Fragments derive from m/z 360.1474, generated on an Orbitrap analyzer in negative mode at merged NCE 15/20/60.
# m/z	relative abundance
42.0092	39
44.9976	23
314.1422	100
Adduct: [M+HCOO]-
Formula: C16H18FN5O
Smiles: CCCCn1nnnc1NCc1ccc(-c2ccc(F)cc2)o1
